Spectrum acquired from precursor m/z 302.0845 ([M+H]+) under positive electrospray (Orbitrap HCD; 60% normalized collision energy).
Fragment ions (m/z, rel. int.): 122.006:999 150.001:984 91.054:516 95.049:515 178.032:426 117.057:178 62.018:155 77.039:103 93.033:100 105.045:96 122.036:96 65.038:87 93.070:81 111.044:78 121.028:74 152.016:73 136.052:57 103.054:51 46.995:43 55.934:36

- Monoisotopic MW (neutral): 301.0773
- What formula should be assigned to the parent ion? C16H16NO3S+
- For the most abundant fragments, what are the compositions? 178.032 C9H8NOS+, 150.001 C7H4NOS+, 122.006 C6H4NS+, 95.049 C6H7O+, 91.054 C7H7+
- What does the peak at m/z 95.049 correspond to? C6H7O+
- Neutral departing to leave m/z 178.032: C7H8O2
- Any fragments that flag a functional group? 77.039 = phenyl
- MolecularFormula: C16H15NO3S
- how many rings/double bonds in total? 10
- Substructure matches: methoxy, thioether, benzene ring
- Give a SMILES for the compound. COc1ccccc1OCCSc1nc2ccccc2o1
